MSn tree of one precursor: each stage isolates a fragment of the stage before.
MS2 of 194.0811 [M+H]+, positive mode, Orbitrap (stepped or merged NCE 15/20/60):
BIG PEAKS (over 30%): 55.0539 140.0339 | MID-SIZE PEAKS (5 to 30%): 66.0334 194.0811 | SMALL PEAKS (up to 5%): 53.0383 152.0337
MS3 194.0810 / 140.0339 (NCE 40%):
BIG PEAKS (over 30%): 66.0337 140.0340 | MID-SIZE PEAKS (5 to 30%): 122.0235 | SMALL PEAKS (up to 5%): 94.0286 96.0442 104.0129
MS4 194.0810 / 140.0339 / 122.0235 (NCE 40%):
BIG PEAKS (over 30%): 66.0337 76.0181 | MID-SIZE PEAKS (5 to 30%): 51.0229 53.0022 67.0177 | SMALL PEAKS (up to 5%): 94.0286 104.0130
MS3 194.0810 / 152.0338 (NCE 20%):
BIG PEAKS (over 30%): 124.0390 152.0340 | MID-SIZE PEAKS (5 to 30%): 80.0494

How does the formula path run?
C10H12NO3+, minus C4H6 gives C6H6NO3+, minus H2O gives C6H4NO2+
C10H12NO3+, minus C3H6 gives C7H6NO3+
What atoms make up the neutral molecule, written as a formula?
C10H11NO3
Structural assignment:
O=C(O)c1ccnc(OC2CCC2)c1
